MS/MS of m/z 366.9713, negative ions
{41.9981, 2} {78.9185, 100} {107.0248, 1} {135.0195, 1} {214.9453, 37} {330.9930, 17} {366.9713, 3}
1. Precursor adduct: [M+Cl]-
2. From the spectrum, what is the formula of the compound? C11H13BrN2O5
3. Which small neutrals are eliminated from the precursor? ClH (hydrogen chloride) to 330.9930
4. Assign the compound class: Nucleosides, nucleotides, and analogues > Pyrimidine nucleosides > Pyrimidine 2-deoxyribonucleosides
5. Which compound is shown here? Brivudine
6. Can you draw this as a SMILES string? O=c1[nH]c(=O)n(C2CC(O)C(CO)O2)cc1C=CBr
7. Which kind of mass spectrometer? Orbitrap ID-X, MSn scans merged into one pseudo-MS2
8. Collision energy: merged NCE 15/20/40/60
